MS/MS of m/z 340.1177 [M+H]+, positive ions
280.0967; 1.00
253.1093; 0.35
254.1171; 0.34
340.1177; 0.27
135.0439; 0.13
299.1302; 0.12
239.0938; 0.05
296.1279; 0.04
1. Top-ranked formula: C19H17NO5
2. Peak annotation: 280.0967 C17H14NO3+, 254.1171 C16H16NO2+, 253.1093 C16H15NO2+
3. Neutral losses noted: C2H4O2 (acetic acid) to 280.0967
4. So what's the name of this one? mofezolac
5. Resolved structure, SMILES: n1oc(CC(=O)O)c(-c2ccc(OC)cc2)c1-c1ccc(OC)cc1
6. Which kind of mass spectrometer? Orbitrap ID-X
7. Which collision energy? NCE 15
